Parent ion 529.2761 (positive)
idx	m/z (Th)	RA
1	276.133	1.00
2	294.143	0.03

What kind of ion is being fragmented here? [2M+Na]+. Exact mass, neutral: 253.1426. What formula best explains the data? C12H19N3O3. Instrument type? Bruker timsTOF Pro 2. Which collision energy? stepped 20/40 eV. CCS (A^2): 242.4.
